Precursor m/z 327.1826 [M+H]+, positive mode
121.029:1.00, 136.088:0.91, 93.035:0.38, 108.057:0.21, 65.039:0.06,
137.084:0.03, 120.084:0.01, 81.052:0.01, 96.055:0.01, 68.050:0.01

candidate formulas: C16H27N2O3P (-1.9 ppm), C18H22N4O2 (+3.2 ppm), C12H24F2N4O4 (-3.8 ppm), C13H22F4N4O (+7.2 ppm), C23H22N2 (-9.1 ppm); 32 CHNOPSFCl formulas within 10 ppm
formula: C18H22N4O2
fragments: 136.088 C7H10N3+; 121.029 C7H5O2+; 93.035 C6H5O+
smiles: O=C(NCCc1nnc2n1CCC2)c1ccc(OCC2CC2)cc1
instrument: Bruker timsTOF Pro 2
collision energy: 60 eV
ccs: 191.4
